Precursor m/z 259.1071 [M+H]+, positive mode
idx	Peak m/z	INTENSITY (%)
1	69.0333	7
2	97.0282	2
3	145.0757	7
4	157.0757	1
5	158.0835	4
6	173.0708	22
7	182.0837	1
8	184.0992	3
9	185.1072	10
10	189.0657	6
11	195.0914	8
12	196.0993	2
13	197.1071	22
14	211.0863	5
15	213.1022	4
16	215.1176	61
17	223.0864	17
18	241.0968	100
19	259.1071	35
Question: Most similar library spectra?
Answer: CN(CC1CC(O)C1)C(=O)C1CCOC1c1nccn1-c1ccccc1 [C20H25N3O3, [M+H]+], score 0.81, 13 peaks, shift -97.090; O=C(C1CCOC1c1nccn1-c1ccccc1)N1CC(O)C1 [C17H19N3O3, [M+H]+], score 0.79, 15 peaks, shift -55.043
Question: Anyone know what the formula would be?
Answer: C14H14N2O3
Question: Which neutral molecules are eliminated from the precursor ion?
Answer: H2O (water) to 241.0968, H4O2 (two waters) to 223.0864, CO2 (carbon dioxide) to 215.1176
Question: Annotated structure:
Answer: O=C(O)C1CCOC1c1nccn1-c1ccccc1
Question: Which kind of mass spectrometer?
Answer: Orbitrap ID-X
Question: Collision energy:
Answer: NCE 30%
